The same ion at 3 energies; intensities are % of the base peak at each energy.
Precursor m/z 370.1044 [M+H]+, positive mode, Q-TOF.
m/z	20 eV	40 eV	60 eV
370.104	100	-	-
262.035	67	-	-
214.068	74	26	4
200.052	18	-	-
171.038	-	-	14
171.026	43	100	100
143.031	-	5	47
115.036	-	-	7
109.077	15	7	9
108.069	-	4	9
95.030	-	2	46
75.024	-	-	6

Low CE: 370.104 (C16H18F2N3O3S+) most intense. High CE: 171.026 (C8H5F2O2+) most intense.
fragments	262.035 C10H10F2NO3S+, 200.052 C9H8F2NO2+, 171.026 C8H5F2O2+, 143.031 C7H5F2O+, 95.030 C6H4F+
formula	C16H17F2N3O3S
name	4-[3-(difluoromethoxy)benzoyl]-3-(1-methyl-1H-pyrazol-4-yl)-1lambda4-thiomorpholin-1-one
smiles	Cn1cc(C2CS(=O)CCN2C(=O)c2cccc(OC(F)F)c2)cn1
